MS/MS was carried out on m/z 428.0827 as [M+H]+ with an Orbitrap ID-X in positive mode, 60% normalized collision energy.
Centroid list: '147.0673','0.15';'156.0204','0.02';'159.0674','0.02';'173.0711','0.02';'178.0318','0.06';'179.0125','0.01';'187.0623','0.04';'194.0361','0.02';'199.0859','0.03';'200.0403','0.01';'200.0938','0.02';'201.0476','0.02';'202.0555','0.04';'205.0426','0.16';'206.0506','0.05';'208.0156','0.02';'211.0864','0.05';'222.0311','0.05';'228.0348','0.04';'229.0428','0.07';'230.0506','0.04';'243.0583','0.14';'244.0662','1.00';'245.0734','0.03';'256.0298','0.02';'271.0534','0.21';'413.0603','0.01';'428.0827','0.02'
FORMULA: C21H18ClN3O3S
SMILES: c1(Cl)cc(NC(=O)Cc2csc3nc(-c4ccc(OC)cc4)cn23)ccc1OC
